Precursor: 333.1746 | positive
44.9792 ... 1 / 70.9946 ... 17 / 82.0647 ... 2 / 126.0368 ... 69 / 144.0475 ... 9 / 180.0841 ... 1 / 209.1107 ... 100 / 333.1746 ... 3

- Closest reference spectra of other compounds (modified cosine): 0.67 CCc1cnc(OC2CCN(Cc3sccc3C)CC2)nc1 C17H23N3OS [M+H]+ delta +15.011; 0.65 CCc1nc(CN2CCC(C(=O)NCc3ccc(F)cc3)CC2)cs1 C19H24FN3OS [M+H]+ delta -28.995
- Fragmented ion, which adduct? [M+H]+
- Monoisotopic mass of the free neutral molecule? 332.1671
- Which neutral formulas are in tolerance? C17H24N4OS (+0.7 ppm), C14H25FN4O2S (-2.7 ppm), C16H29ClN2OS (-4.8 ppm); 19 CHNOPSFCl formulas within 5 ppm
- Best-fit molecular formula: C17H24N4OS
- Annotate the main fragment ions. 209.1107 C11H17N2S+, 126.0368 C6H8NS+
- Can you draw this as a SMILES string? CCc1nc(CN2CCCCC2c2nnc(C3CCC3)o2)cs1
- Instrument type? Orbitrap ID-X
- Energy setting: NCE 15/20/60 merged
